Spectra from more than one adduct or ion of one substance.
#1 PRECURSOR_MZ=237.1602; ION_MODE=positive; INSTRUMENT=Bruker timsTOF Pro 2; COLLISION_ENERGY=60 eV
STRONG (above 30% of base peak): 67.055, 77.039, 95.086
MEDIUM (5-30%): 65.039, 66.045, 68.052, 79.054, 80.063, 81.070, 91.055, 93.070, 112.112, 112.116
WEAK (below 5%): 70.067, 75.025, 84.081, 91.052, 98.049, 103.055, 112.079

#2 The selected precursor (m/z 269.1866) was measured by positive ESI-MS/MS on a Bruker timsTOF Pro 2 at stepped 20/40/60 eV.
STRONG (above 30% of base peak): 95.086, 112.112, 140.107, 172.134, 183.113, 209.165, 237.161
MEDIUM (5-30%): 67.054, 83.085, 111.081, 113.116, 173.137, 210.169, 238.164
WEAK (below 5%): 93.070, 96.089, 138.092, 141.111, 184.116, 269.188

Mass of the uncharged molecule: 268.1791 from 237.1602 as [M+H-CH3OH]+; 268.1793 from 269.1866 as [M+H]+.
Question: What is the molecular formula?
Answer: C14H24N2O3
Question: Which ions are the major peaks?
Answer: from the [M+H-CH3OH]+ precursor, 95.086 C7H11+, 93.070 C7H9+, 79.054 C6H7+, 77.039 C6H5+, 67.055 C5H7+
Question: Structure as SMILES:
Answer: C=CC(C)NC(=O)NCC1(C(=O)OC)CCCCC1
